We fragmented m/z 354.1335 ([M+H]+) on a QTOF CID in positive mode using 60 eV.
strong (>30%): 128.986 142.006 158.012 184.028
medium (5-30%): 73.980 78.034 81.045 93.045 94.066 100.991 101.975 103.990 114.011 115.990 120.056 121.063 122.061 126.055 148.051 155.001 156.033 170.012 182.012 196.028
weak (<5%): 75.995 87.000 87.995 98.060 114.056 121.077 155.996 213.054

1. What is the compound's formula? C15H20ClN5O3
2. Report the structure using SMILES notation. n1c(N2CC(N3CC(C(=O)NC)CC3=O)C2)ncc(Cl)c1OCC
3. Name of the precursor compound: 1-[1-(5-chloro-4-ethoxypyrimidin-2-yl)azetidin-3-yl]-N-methyl-5-oxopyrrolidine-3-carboxamide
